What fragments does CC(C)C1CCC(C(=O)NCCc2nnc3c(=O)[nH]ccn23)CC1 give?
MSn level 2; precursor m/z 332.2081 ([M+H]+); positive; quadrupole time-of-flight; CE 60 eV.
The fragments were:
82.041 65
83.048 12 C5H7O+
83.086 8 C6H11+
84.032 3
110.036 14
111.044 83
124.051 4
151.062 71 C6H7N4O+
163.062 100 C7H7N4O+
180.089 9 C7H10N5O+
CCS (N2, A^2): 190.6
